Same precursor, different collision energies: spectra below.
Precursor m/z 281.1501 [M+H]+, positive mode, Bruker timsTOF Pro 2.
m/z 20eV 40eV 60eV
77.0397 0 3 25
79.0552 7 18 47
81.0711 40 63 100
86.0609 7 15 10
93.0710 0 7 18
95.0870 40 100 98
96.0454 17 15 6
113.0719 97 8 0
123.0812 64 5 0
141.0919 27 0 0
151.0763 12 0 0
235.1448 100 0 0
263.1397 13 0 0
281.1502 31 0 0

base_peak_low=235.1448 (C13H19N2O2+); base_peak_high=81.0711 (C6H9+)
Elemental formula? C14H20N2O4
Assigned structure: Cc1noc(C)c1NC(=O)CC1CCC(C(=O)O)CC1
What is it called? 4-{[(3,5-dimethyl-1,2-oxazol-4-yl)carbamoyl]methyl}cyclohexane-1-carboxylic acid
